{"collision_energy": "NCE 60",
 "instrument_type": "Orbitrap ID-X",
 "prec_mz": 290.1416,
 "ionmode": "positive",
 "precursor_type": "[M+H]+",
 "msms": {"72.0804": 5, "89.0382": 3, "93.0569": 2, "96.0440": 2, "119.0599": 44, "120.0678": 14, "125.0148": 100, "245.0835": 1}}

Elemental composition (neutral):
C16H20ClN3
Which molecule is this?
Chloropyramine
Structure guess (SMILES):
CN(C)CCN(Cc1ccc(Cl)cc1)c1ccccn1
